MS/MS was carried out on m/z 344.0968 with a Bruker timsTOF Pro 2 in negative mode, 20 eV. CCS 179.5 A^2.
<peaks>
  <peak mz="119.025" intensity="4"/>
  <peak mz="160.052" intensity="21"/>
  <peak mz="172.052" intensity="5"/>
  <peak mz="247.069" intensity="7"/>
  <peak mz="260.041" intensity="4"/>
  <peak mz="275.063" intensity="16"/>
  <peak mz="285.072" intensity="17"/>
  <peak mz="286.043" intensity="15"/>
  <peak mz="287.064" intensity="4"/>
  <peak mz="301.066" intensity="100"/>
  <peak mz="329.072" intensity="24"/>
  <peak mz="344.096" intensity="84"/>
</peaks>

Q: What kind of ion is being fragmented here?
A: [M-H]-
Q: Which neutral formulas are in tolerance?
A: C16H13F2N5O2 (+1.0 ppm), C13H14F3N5O3 (-2.3 ppm), C9H24N5O3PS2 (-5.0 ppm), C15H15N5O5 (-9.4 ppm), C14H23Cl2F2NO2 (-9.6 ppm); 75 CHNOPSFCl formulas within 10 ppm
Q: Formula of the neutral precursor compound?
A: C16H13F2N5O2
Q: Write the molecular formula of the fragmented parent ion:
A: C16H12F2N5O2-
Q: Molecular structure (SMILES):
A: COc1ccc(NC(=O)c2ccc(F)c(F)c2)cc1-n1nnnc1C
Q: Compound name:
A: 3,4-difluoro-N-[4-methoxy-3-(5-methyl-1H-1,2,3,4-tetrazol-1-yl)phenyl]benzamide
